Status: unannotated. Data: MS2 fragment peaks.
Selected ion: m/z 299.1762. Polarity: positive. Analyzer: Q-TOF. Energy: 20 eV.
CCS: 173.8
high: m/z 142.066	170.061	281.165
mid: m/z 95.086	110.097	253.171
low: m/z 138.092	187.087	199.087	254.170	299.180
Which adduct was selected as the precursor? [M+H]+. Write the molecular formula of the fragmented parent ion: C18H23N2O2+. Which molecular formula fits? C18H22N2O2. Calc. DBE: 9. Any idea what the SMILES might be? C1(C)(O)CCCN(C(=O)C2(c3ccc(C#N)cc3)CC2)CC1.
